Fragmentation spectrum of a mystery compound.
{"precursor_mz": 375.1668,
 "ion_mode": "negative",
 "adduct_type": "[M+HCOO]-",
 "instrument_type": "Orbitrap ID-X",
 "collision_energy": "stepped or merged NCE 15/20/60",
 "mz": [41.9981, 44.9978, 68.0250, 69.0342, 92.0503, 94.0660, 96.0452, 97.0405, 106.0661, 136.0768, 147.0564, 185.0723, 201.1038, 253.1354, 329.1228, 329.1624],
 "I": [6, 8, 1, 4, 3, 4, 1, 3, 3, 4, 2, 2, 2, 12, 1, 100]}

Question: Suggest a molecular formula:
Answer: C17H22N4O3
Question: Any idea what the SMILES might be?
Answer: CC(NC(=O)Cn1cc(C2(O)CCOCC2)nn1)c1ccccc1
